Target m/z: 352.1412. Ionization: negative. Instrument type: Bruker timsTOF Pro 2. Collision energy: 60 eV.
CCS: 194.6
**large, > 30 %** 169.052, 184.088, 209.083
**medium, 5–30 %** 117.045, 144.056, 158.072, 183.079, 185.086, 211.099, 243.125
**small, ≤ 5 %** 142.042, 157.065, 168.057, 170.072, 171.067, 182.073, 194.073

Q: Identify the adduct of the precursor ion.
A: [M-H]-
Q: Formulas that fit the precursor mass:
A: C14H24FNO8 (-0.3 ppm), C18H19N5O3 (-0.9 ppm), C13H19F4N5O2 (+2.8 ppm), C19H17F2N5 (+9.3 ppm), C15H22F3NO5 (+9.8 ppm); 53 CHNOPSFCl formulas within 10 ppm
Q: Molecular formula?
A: C18H19N5O3
Q: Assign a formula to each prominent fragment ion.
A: 211.099 C12H11N4-, 209.083 C12H9N4-, 184.088 C11H10N3-, 169.052 C9H5N4-, 144.056 C8H6N3-
Q: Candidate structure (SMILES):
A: COC1CC(c2nc(-c3cccnc3)c[nH]2)N(C(=O)Cc2ccon2)C1
